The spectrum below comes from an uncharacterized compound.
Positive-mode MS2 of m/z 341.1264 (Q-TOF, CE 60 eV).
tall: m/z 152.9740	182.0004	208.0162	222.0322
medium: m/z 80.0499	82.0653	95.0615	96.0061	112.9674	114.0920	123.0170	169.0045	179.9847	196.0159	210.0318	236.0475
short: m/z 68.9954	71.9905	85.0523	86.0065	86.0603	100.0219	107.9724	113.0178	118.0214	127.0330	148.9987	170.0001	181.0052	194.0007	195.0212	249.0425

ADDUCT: [M+H]+
FORMULA: C12H19F3N4O2S
SMILES: C1CCN(CC(OC)OC)CCN1c1nnc(C(F)(F)F)s1
NAME: 1-(2,2-dimethoxyethyl)-4-[5-(trifluoromethyl)-1,3,4-thiadiazol-2-yl]-1,4-diazepane
